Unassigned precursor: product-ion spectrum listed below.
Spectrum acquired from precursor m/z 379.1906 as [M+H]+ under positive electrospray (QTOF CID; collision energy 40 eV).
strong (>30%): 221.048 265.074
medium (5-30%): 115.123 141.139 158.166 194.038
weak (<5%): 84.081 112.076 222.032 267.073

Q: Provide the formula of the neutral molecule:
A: C19H27ClN4O2
Q: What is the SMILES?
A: CCN1CCN(CCNC(=O)C2CCN(c3cccc(Cl)c3)C2=O)CC1
